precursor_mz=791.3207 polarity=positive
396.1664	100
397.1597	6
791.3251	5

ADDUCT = [2M+H]+
FORMULA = C18H20F3N5O2
RDBE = 10
INSTRUMENT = Bruker timsTOF Pro 2
COLLISION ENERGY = 20 eV
CCS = 262.1
